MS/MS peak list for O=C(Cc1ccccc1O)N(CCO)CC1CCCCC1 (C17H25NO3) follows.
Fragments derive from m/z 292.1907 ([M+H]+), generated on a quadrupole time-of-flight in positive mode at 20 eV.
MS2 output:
30-100%: 158.155 [C9H20NO+],292.191 [C17H26NO3+]. 5-30%: 107.049 [C7H7O+],140.144 [C9H18N+],179.070 [C10H11O3+]. 0-5%: 97.101 [C7H13+].
